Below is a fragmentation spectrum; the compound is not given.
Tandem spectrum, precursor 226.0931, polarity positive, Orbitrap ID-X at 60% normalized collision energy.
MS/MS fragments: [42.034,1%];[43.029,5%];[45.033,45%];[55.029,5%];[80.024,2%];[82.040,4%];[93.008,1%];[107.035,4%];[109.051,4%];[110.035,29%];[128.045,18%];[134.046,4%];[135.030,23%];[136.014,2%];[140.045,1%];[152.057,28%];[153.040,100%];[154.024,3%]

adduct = [M+H]+
formula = C8H11N5O3
groups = alcohol, imidazole, pyrimidine
name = acyclovir
smiles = C(OCCO)n1cnc2c(=O)nc(N)[nH]c21
